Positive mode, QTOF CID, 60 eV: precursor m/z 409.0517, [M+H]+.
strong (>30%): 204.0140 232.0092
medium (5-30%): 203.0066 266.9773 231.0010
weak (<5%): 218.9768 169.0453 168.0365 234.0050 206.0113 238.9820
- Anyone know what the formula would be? C19H15Cl2FN2O3
- Connectivity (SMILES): O=C(NCCN1C(=O)CCC1=O)c1ccc(F)cc1-c1ccc(Cl)c(Cl)c1
- Title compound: 3',4'-dichloro-N-[2-(2,5-dioxopyrrolidin-1-yl)ethyl]-5-fluoro-[1,1'-biphenyl]-2-carboxamide
